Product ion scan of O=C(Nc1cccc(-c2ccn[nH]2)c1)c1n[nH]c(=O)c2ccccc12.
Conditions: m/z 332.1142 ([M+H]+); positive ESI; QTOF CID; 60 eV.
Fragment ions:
30-100%: [90.034]
5-30%: [117.045 145.040 160.087 116.050]
0-5%: [133.077 106.066 89.039 143.061 92.050]
CCS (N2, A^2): 190.2
